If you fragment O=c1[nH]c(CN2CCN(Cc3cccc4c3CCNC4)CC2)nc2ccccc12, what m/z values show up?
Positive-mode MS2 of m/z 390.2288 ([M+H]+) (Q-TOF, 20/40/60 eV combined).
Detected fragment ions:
- strong (30-100%): 117.070 144.081 390.230
- medium (5-30%): 91.054 115.055 129.070 146.097 244.181
- weak (0-5%): 143.074
CCS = 193.9
